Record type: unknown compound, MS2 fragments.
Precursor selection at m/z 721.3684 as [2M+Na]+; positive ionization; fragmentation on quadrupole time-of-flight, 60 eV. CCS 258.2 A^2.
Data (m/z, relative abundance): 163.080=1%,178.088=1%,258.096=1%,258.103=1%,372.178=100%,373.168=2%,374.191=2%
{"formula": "C19H27NO5", "smiles": "Cc1ccc(C)c(OCCC(=O)NCC(C(=O)O)C2CCOCC2)c1"}
